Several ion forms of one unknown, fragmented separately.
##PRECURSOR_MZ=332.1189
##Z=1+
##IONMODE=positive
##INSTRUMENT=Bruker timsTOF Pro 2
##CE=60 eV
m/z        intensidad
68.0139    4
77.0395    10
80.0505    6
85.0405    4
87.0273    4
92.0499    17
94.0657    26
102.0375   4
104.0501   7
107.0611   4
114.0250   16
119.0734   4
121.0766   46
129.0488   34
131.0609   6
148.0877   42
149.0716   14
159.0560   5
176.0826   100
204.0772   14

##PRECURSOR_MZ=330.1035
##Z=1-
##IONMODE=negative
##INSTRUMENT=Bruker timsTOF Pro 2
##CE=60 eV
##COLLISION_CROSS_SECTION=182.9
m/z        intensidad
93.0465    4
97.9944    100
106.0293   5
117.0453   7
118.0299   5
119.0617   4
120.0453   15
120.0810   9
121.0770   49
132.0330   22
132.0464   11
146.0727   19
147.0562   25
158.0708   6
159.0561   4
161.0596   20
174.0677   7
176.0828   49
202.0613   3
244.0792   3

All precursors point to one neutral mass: 331.1116 from 332.1189 as [M+H]+, 331.1108 from 330.1035 as [M-H]-.
{"formula": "C15H17N5O2S", "fragments": "from the [M+H]+ precursor, 204.0772 C10H10N3O2+; 176.0826 C9H10N3O+; 148.0877 C8H10N3+; 129.0488 C5H9N2S+; 114.0250 C4H6N2S+", "smiles": "c1c(=O)[nH]n2c(C)c(CC(=O)Nc3nc(CC)cs3)c(C)nc12", "name": "2-{5,7-dimethyl-2-oxo-1H,2H-pyrazolo[1,5-a]pyrimidin-6-yl}-N-(4-ethyl-1,3-thiazol-2-yl)acetamide"}
